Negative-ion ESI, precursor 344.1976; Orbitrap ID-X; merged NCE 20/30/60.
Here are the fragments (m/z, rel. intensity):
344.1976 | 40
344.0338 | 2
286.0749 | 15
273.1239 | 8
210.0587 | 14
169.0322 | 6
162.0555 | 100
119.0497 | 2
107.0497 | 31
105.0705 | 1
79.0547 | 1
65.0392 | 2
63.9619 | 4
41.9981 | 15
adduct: [M-H]-
formula: C19H27N3O3
groups: amide; phenol; urea; benzene ring; piperidine; pyrrolidine
smiles: O=C(NCCc1cccc(O)c1)N1CCC(C(=O)N2CCCC2)CC1
